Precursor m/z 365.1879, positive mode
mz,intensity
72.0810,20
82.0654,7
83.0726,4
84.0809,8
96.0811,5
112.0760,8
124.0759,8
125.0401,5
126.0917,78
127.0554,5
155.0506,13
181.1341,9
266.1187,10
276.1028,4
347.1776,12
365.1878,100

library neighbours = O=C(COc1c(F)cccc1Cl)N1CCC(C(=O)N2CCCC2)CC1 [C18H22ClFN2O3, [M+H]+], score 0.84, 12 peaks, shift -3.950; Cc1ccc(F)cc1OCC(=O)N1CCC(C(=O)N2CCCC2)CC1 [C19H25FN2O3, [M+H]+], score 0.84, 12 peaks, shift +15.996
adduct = [M+H]+
candidate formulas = C19H31ClF2S (+0.9 ppm), C19H25FN2O4 (+2.2 ppm), C11H24N8O6 (-3.5 ppm), C16H26F6O2 (-8.4 ppm); 58 CHNOPSFCl formulas within 10 ppm
formula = C19H25FN2O4
fragments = 347.1776 C19H24FN2O3+, 266.1187 C14H17FNO3+, 155.0506 C8H8FO2+, 126.0917 C7H12NO+, 124.0759 C7H10NO+, 112.0760 C6H10NO+, 84.0809 C5H10N+, 72.0810 C4H10N+
diagnostic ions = 84.0809 = tetrahydropyridinium (piperidine type)
groups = amide, methoxy, benzene ring, piperidine, pyrrolidine, aryl fluoride
smiles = COc1ccc(OCC(=O)N2CCC(C(=O)N3CCCC3)CC2)cc1F
name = 2-(3-fluoro-4-methoxyphenoxy)-1-[4-(pyrrolidine-1-carbonyl)piperidin-1-yl]ethan-1-one
instrument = Bruker timsTOF Pro 2
collision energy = stepped 20/40/60 eV
ccs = 189.5
